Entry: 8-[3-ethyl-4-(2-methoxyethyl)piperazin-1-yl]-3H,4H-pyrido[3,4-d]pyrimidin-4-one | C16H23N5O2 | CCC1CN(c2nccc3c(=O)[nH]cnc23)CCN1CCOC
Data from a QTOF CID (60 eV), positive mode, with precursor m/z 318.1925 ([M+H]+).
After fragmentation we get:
over 30%: 119.024, 146.035, 148.051, 162.067, 163.062, 175.062, 187.062, 189.077
